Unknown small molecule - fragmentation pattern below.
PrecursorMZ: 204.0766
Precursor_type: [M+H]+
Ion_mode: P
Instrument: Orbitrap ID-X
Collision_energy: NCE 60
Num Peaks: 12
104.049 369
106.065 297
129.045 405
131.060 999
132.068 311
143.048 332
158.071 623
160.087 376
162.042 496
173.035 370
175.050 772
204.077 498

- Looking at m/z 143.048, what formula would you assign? C8H5N3+
- What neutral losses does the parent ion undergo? CH5N (methylamine) to 173.035; CO2 (carbon dioxide) to 160.087; CH2O2 (formic acid (or H2O + CO)) to 158.071
- Formula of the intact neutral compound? C10H9N3O2
- Which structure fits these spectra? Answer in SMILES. CNc1ncnc2cc(C(=O)O)ccc12
